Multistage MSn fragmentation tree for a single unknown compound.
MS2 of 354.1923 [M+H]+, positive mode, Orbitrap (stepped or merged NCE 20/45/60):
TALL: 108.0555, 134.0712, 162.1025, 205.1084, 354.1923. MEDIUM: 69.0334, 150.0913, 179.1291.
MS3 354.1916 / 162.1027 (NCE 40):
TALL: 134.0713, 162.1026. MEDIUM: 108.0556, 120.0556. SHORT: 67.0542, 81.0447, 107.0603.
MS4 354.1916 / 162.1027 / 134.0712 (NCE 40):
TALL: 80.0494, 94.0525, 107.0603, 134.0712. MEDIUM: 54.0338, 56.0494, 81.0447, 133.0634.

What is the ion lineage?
C19H24N5O2+, minus C10H12N2O2 gives C9H12N3+, minus C2H4 gives C7H8N3+
Formula	C19H23N5O2
Smiles	O=C(NC1CCCN(c2cccnn2)C1)C1CCOC1c1cccnc1
